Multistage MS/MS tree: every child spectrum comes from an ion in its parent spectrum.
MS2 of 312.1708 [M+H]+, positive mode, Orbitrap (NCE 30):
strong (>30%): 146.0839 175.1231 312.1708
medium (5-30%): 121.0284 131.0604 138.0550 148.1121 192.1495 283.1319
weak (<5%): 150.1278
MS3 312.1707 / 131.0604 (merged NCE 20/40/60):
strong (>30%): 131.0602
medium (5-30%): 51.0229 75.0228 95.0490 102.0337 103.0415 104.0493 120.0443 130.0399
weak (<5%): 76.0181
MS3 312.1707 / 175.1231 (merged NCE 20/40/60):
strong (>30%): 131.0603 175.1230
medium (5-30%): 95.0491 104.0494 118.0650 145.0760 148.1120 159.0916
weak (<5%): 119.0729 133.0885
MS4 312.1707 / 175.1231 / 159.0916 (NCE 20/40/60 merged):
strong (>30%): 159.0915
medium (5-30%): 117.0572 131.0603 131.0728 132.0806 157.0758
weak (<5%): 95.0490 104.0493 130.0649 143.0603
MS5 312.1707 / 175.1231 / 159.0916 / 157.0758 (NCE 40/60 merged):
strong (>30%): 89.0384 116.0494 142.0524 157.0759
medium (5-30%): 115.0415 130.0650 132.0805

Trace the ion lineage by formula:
C18H22N3O2+, minus C10H15NO2 gives C8H7N2+
C18H22N3O2+, minus C7H7NO2 gives C11H15N2+, minus CH4 gives C10H11N2+, minus H2 gives C10H9N2+
FORMULA	C18H21N3O2
SMILES	CCN(CC)c1ccc(C=NNC(=O)c2ccc(O)cc2)cc1
